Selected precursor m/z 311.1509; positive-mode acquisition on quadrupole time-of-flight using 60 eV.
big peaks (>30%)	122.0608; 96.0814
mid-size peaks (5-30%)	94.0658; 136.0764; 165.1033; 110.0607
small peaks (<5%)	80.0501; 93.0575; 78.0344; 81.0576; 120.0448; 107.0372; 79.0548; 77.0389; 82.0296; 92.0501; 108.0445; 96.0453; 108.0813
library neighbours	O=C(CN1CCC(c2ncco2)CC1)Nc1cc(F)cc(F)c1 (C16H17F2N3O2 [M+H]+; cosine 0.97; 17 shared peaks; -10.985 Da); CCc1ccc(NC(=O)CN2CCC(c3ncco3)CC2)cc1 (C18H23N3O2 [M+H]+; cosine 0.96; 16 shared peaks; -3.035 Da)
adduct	[M+H]+
neutral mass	310.1430
formula	C17H18N4O2
precursor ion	C17H19N4O2+
smiles	C(c1nc2ccccc2c(=O)[nH]1)N1CCC(c2ncco2)CC1
